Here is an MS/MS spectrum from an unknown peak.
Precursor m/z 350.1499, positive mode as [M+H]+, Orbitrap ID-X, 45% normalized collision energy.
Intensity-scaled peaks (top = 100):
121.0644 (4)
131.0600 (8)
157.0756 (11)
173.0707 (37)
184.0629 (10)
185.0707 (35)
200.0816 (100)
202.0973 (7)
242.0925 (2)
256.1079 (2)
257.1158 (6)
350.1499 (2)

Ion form [M+H]+; neutral M computed as 350.1499 - 1.0073 = 349.1426.
Of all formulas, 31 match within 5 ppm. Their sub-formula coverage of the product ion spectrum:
C20H19N3O3 -0.1 ppm, 100%
C13H19N9OS -2.0 ppm, 100%
C15H20ClN7O +2.4 ppm, 100%
C14H20N7O2P +2.9 ppm, 100%
Tie-break: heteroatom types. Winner C20H19N3O3 (-0.1 ppm, RDBE 13); runner-up C13H19N9OS needs more element kinds.
Given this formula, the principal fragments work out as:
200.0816 C11H10N3O+, loss of C9H10O2
185.0707 C11H9N2O+, loss of C9H11NO2
184.0629 C11H8N2O+, loss of C9H12NO2
173.0707 C10H9N2O+, loss of C10H11NO2
157.0756 C10H9N2+, loss of C10H11NO3
Explained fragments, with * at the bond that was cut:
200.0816 *N1CCc2nc3ccccn3c(=O)c2C1
185.0707 *CCc1nc2ccccn2c(=O)c1C*
184.0629 *CCc1nc2ccccn2c(=O)c1C*
ID: CC(Oc1ccccc1)C(=O)N1CCc2nc3ccccn3c(=O)c2C1  FORMULA: C20H19N3O3
Configuration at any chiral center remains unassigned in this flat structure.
